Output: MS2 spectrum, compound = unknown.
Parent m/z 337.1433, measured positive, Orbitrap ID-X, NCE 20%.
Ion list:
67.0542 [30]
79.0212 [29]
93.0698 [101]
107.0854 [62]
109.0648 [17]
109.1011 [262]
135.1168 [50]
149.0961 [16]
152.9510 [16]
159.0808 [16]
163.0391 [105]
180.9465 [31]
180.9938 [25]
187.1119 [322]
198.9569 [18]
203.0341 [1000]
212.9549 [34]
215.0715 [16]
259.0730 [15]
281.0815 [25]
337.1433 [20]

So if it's [M+H-H2O]+, the molecule itself is 337.1433 + 17.0033 = 354.1466 Da.
Searched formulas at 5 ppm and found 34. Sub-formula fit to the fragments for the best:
C19H24F2O2S +0.2 ppm, 93%
C21H22O5 -0.4 ppm, 92%
C18H23FO6 -3.6 ppm, 92%
Candidate C21H22O5 preferred (-0.4 ppm, RDBE 11); candidates such as C19H24F2O2S achieve the same coverage only with more heteroatom kinds.
Reading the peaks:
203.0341 C11H7O4+, loss of C10H14
135.1168 C10H15+, loss of C11H6O4
109.1011 C8H13+, loss of C13H8O4
107.0854 C8H11+, loss of C13H10O4
93.0698 C7H9+, loss of C14H12O4
67.0542 C5H7+, loss of C16H14O4
Substructures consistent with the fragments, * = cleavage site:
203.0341 *Oc1c2ccoc2cc2oc(=O)ccc12
135.1168 *CC=C(C)CC(*)C=C(C)C
Final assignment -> Notopterol, C21H22O5, CC(C)=CC(O)CC(C)=CCOc1c2ccoc2cc2oc(=O)ccc12
NP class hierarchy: Shikimates and Phenylpropanoids; Coumarins
